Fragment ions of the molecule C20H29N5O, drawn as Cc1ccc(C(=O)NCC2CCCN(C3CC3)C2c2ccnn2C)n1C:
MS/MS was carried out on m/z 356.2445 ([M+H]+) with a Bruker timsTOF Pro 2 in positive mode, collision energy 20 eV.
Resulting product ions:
#Mass	Rel. Int.	Annotation
96.082	0.02	C6H10N+
122.061	0.77	C7H8NO+
135.092	0.03	C8H11N2+
136.113	0.15	C9H14N+
149.108	0.06	C9H13N2+
204.114	0.04	C11H14N3O+
206.166	1.00	C12H20N3+
218.166	0.22	C13H20N3+
261.172	0.29	C14H21N4O+
274.192	0.04	C16H24N3O+
299.188	0.22	C17H23N4O+
356.245	0.45	C20H30N5O+
CCS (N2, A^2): 190.1
